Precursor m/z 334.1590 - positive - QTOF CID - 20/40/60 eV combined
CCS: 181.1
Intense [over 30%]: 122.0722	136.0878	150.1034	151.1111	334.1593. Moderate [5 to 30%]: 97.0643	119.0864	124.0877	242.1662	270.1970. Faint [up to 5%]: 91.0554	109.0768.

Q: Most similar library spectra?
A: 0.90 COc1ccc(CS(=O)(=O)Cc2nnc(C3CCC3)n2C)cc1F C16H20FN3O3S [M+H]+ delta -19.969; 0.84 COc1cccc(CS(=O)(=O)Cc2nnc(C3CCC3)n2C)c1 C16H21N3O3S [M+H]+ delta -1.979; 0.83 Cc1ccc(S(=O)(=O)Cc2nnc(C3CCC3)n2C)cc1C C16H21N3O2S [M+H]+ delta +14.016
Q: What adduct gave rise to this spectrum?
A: [M+H]+
Q: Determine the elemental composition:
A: C17H23N3O2S
Q: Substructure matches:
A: sulfone; benzene ring
Q: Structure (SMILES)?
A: Cc1ccc(C)c(CS(=O)(=O)Cc2nnc(C3CCC3)n2C)c1
